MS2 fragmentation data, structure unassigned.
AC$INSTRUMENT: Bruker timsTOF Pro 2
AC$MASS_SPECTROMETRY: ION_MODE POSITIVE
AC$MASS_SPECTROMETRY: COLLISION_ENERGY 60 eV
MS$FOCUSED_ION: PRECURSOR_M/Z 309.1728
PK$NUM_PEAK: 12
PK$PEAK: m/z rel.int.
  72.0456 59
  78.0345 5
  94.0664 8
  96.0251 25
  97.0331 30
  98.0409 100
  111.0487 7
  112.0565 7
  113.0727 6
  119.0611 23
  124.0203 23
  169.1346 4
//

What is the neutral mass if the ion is [M+H]+? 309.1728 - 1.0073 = 308.1655 Da.
There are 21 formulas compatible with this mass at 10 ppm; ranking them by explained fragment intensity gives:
C15H21FN4O2 +2.2 ppm, 75%
C8H21FN10S -0.1 ppm, 58%
C8H18F2N10O +7.2 ppm, 58%
C10H19F3N8 -9.6 ppm, 58%
C10H22ClFN8 +4.9 ppm, 56%
Annotation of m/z 124.0203 as C6H3FNO+ requires C15H21FN4O2; C10H19F3N8 cannot supply it.
The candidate C15H21FN4O2 wins on explained fragment intensity; error +2.2 ppm, RDBE 7.
Taking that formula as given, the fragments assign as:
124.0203 C6H3FNO+, loss of C9H19N3O
98.0409 C5H5FN+, loss of C10H17N3O2
97.0331 C5H4FN+, loss of C10H18N3O2
96.0251 C5H3FN+, loss of C10H19N3O2
72.0456 C3H6NO+, loss of C12H16FN3O
Each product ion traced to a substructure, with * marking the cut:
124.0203 *C(=O)c1ccncc1F
98.0409 *c1ccncc1F
97.0331 *c1ccncc1F
96.0251 *c1ccncc1F
Verdict: CN(C)C(=O)N1CCN(C(=O)c2ccncc2F)C(C)(C)C1 (formula C15H21FN4O2).
